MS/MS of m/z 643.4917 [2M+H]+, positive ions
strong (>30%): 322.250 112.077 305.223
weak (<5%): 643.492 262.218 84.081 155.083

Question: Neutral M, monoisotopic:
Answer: 321.2416
Question: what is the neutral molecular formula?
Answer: C18H31N3O2
Question: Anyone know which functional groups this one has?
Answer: amide, urea, piperidine
Question: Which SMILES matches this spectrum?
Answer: O=C(NC1CCC2(CCCCC2)CC1)C1CCN(C(N)=O)CC1
Question: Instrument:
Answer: Bruker timsTOF Pro 2
Question: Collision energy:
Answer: stepped 20/40/60 eV
Question: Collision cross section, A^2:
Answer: 271.3
